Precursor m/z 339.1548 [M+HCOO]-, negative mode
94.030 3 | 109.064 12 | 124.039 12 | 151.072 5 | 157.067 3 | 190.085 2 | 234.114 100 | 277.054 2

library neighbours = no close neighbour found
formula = C15H22N2O4
precursor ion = C16H23N2O6-
fragments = 234.114 C13H16NO3-; 124.039 C6H6NO2-; 109.064 C7H9O-
rdbe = 6
smiles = CC(C)c1ccoc1C(=O)N1CCCC(O)(CC(N)=O)C1
instrument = Bruker timsTOF Pro 2
collision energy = 40 eV
ccs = 176.6
